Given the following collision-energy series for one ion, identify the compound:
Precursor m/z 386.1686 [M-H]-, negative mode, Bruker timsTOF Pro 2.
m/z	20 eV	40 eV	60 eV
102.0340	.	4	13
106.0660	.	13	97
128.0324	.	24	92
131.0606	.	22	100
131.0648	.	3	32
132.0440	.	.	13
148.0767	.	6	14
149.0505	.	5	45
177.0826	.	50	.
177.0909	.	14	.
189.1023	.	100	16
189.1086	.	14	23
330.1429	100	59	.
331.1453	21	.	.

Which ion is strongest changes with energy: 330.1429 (C18H18F2N3O-) at the low end, 131.0606 (C8H7N2-) at the high end.
{"fragments": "330.1429 C18H18F2N3O-; 189.1023 C11H13N2O-; 177.0826 C10H10FN2-; 149.0505 C8H6FN2-; 148.0767 C9H10NO-; 132.0440 C8H6NO-; 131.0606 C8H7N2-; 128.0324 C6H4F2N-", "formula": "C21H23F2N3O2", "smiles": "CCC(=O)N(C)c1ccccc1C(=O)NC1CCN(c2c(F)cccc2F)C1", "name": "N-[1-(2,6-difluorophenyl)pyrrolidin-3-yl]-2-(N-methylpropanamido)benzamide"}
